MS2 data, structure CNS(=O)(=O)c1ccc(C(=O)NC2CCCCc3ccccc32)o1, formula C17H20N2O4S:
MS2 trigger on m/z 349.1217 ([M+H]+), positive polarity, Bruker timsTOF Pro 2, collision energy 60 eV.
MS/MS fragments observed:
91.055 [70] (C7H7+)
98.024 [6]
103.055 [10] (C8H7+)
105.070 [45] (C8H9+)
115.055 [37] (C9H7+)
116.062 [25] (C9H8+)
117.071 [100] (C9H9+)
128.063 [14] (C10H8+)
129.070 [16] (C10H9+)
130.078 [53] (C10H10+)
143.086 [17] (C11H11+)
145.102 [84] (C11H13+)
CCS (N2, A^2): 181.9
